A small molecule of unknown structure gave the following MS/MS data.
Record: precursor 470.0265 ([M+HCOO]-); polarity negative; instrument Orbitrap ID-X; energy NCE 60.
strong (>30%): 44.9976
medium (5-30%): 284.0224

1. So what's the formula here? C18H17FINO2
2. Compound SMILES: C#CCOc1c(I)cc(CNc2ccc(F)cc2)cc1OCC
